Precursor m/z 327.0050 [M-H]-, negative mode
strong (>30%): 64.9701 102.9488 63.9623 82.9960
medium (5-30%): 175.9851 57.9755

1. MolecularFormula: C11H12N4O2S3
2. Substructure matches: sulfonamide, thiophene, imidazole
3. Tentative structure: Cc1nn2c(S(=O)(=O)NCc3cccs3)c(C)nc2s1
4. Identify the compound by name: 2,6-DIMETHYL-N-[(THIOPHEN-2-YL)METHYL]IMIDAZO[2,1-B][1,3,4]THIADIAZOLE-5-SULFONAMIDE
5. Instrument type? Orbitrap ID-X
6. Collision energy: NCE 60%
